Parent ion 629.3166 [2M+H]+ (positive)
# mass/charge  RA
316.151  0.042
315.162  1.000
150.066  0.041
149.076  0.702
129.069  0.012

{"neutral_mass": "314.1543", "formula": "C17H19FN4O", "fragments": "315.162 C17H20FN4O+; 150.066 C7H8N3O+; 149.076 C10H10F+", "smiles": "O=C(NCc1ccc(C2CC2)cc1F)C1CCc2nncn2C1", "instrument": "Bruker timsTOF Pro 2", "collision_energy": "60 eV", "ccs": "249.2"}
